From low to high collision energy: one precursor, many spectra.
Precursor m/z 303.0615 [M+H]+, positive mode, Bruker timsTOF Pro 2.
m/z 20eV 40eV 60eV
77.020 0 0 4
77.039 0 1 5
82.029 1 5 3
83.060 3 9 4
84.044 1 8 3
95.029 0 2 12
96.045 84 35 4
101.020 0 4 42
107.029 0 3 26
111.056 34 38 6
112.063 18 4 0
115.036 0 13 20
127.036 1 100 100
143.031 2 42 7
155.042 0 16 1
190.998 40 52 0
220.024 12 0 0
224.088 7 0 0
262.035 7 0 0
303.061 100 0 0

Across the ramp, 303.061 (C12H13F2N2O3S+) is the base peak at the low end and 127.036 (C7H5F2+) at the high end.
1. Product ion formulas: 220.024 C8H8F2NO2S+; 190.998 C7H5F2O2S+; 127.036 C7H5F2+; 115.036 C6H5F2+; 112.063 C5H8N2O+; 111.056 C5H7N2O+; 107.029 C7H4F+; 96.045 C5H6NO+
2. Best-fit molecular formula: C12H12F2N2O3S
3. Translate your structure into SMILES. Cc1cc(CNS(=O)(=O)c2cc(F)c(C)cc2F)on1
